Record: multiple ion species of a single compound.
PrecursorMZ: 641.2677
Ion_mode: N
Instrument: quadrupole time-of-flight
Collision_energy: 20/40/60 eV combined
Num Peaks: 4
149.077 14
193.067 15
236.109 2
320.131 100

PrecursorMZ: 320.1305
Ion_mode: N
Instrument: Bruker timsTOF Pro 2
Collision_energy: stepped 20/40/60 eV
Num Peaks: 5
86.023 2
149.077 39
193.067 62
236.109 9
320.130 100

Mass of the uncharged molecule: 321.1375 from 641.2677 as [2M-H]-, 321.1378 from 320.1305 as [M-H]-.
- Molecular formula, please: C17H20FNO4
- Annotate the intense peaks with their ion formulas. from the [2M-H]- precursor, 320.131 C17H19FNO4-; 193.067 C11H10FO2-; 149.077 C10H10F-
- SMILES: C(=O)(N1CCOC(CC(=O)O)C1)C1(c2ccc(F)cc2)CCC1
- Proposed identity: 2-{4-[1-(4-fluorophenyl)cyclobutanecarbonyl]morpholin-2-yl}acetic acid
